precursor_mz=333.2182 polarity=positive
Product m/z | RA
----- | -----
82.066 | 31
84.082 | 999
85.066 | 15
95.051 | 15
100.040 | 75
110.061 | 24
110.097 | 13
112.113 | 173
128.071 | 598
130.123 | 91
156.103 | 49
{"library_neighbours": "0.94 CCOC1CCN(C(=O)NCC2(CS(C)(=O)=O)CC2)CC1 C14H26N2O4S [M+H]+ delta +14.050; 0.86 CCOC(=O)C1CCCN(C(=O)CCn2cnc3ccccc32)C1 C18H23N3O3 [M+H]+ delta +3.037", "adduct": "[M+H]+", "candidate_formulas": "C17H33O4P (-2.2 ppm), C19H28N2O3 (+2.8 ppm), C17H30F2N2S (+3.5 ppm), C9H26F2N8O3 (+4.0 ppm), C16H29F5O (-8.8 ppm); 18 CHNOPSFCl formulas within 10 ppm", "formula": "C19H28N2O3", "precursor_ion": "C19H29N2O3+", "diagnostic_ions": "84.082 = tetrahydropyridinium (piperidine type)", "smiles": "CCOC1CCN(C(=O)NC2CCCC2Oc2ccccc2)CC1", "instrument": "Bruker timsTOF Pro 2", "collision_energy": "40 eV", "ccs": "186.4"}
